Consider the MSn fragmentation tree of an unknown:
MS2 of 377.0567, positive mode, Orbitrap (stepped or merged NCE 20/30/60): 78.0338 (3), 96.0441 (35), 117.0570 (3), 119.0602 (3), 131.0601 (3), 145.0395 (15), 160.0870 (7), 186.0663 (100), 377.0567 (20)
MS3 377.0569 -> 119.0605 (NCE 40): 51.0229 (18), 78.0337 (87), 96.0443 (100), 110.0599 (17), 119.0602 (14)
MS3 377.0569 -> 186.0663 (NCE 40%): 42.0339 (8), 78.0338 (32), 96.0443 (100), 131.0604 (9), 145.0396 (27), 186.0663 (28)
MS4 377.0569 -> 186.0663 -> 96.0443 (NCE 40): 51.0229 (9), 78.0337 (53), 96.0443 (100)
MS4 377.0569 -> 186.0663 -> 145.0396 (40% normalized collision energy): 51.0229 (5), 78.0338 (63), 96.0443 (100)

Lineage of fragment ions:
C17H15Cl2N4O2+ -(C7H7Cl2NO)-> C10H8N3O+ -(C2H3N)-> C8H5N2O+
adduct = [M+H]+
formula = C17H14Cl2N4O2
name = N-(3,5-dichloro-4-methoxyphenyl)-5-methyl-1-(pyridin-2-yl)-1H-pyrazole-4-carboxamide
smiles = COc1c(Cl)cc(NC(=O)c2cnn(-c3ccccn3)c2C)cc1Cl
